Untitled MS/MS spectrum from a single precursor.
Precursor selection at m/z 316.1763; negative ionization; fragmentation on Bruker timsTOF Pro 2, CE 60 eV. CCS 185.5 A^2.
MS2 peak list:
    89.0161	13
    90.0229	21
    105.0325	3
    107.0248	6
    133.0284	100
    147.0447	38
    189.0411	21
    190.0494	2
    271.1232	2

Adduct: [M-H]-
Formula: C16H23N5O2
Smiles: CN(C)C1(CNC(=O)c2ccc3[nH]c(=O)[nH]c3n2)CCCCC1
